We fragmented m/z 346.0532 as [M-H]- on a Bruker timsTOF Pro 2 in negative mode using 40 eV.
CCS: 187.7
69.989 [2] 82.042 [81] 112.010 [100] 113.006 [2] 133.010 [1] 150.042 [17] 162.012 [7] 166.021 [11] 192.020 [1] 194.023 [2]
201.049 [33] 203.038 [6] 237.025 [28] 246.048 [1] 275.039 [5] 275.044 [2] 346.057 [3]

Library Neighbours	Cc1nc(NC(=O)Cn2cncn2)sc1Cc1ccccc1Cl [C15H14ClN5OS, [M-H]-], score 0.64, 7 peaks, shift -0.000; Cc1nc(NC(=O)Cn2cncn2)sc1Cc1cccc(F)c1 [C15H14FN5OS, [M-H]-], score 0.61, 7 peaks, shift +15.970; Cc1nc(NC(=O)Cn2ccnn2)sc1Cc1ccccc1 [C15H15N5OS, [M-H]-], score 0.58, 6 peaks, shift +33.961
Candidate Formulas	C15H14ClN5OS (-0.8 ppm), C14H18ClNO5S (+3.0 ppm), C10H11ClF5N5O (+9.4 ppm); 102 CHNOPSFCl formulas within 10 ppm
Formula	C15H14ClN5OS
Fragments	201.049 C11H9N2S-, 112.010 C4H4N2S-, 82.042 C3H4N3-
Smiles	Cc1n[nH]nc1C(=O)Nc1nc(C)c(Cc2ccccc2Cl)s1
